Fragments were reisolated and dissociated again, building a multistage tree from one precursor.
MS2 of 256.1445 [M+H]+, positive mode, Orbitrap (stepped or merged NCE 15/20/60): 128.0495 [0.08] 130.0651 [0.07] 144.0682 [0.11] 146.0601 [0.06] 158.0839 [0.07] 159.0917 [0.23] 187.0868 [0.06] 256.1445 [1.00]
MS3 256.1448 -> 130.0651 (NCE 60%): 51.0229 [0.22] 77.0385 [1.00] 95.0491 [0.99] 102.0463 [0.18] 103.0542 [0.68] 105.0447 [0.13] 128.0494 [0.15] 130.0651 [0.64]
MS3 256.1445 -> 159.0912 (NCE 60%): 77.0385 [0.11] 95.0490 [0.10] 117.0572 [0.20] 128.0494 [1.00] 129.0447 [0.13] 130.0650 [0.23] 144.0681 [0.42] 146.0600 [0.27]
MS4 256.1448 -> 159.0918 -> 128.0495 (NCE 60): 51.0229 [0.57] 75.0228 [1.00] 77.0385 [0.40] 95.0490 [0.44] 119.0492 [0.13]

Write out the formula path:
C15H18N3O+ -(C6H10N2O)-> C9H8N+
C15H18N3O+ -(C5H7NO)-> C10H11N2+ -(CH5N)-> C9H6N+
{"formula": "C15H17N3O", "smiles": "CNc1cc(C(=O)N2CCCC2)c2ccccc2n1"}
